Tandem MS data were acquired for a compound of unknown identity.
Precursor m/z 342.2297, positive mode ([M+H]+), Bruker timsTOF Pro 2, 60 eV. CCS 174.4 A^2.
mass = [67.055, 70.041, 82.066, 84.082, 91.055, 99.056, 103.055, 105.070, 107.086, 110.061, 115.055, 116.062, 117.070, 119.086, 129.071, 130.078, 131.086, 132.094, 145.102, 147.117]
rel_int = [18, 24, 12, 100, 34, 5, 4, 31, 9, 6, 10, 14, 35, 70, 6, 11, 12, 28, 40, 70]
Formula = C19H27N5O
Smiles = Cc1cc(C)cc(C)c1CCNC(=O)N1CCC(n2cncn2)CC1
